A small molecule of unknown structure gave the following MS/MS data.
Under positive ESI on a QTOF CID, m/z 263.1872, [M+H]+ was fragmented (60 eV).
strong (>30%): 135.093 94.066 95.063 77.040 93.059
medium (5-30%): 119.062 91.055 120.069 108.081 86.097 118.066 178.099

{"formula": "C14H22N4O", "smiles": "Cc1n[nH]c2c1CC(NC(=O)N1CCCCC1)CC2"}
